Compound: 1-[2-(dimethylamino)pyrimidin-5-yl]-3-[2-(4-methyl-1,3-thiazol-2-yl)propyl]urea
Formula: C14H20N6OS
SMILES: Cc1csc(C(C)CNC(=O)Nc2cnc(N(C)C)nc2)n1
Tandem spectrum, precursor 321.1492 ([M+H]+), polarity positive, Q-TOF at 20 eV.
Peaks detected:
165.078: 1.00 "C7H9N4O+" / 157.081: 0.31 "C7H13N2S+" / 183.059: 0.26 "C8H11N2OS+" / 138.093: 0.09 / 159.077: 0.09 / 194.115: 0.09 / 164.073: 0.06 / 140.054: 0.05 "C7H10NS+"
CCS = 175.6
